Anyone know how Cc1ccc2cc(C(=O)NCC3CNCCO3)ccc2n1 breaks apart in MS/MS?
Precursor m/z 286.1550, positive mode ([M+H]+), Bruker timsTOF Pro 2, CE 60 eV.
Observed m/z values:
weak (up to 5%):
199.087 [C12H11N2O+] 172.076 [C11H10NO+] 169.077 [C11H9N2+] 89.039
medium (5 to 30%):
187.088 [C11H11N2O+] 170.062 [C11H8NO+] 141.058 [C10H7N+] 140.051 [C10H6N+] 128.050 [C9H6N+]
strong (over 30%):
143.074 [C10H9N+] 142.066 [C10H8N+] 115.055
CCS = 175.3
